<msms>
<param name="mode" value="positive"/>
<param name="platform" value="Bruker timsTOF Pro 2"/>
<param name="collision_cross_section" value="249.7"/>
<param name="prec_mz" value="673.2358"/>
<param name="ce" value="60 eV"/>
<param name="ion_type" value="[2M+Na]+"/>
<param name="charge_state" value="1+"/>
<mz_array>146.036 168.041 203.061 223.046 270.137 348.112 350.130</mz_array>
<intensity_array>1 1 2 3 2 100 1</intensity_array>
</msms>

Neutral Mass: 325.1227
Formula: C18H16FN3O2
Smiles: O=C(NCc1cc(-c2ccccc2)on1)NCc1ccccc1F
